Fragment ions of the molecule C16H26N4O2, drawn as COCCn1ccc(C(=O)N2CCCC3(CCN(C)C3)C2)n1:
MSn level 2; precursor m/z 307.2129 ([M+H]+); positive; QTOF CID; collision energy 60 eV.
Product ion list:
153.066, 87 C7H9N2O2+
122.097, 13 C8H12N+
121.040, 12 C6H5N2O+
110.097, 19 C7H12N+
109.040, 9 C5H5N2O+
108.080, 3 C7H10N+
107.074, 4 C7H9N+
96.081, 4 C6H10N+
95.024, 100 C4H3N2O+
94.066, 27 C6H8N+
93.045, 6 C5H5N2+
82.066, 5 C5H8N+
CCS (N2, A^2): 177.0
